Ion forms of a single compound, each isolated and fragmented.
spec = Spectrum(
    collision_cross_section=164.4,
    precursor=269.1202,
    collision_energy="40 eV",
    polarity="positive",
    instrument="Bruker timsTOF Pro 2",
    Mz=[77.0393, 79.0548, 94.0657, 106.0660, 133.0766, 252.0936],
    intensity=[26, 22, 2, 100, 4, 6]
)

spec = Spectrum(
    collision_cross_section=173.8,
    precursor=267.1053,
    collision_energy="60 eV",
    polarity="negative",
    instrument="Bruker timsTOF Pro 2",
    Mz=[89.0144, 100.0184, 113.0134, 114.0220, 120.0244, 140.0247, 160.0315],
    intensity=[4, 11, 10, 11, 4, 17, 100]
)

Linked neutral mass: 268.1129 from 269.1202 as [M+H]+, 268.1126 from 267.1053 as [M-H]-
Elemental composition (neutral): C15H13FN4. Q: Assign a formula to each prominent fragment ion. from the [M-H]- precursor, 160.0315 C8H3FN3-, 140.0247 C8H2N3-. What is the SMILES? Cc1cncc(CNc2ncnc3c(F)cccc23)c1.
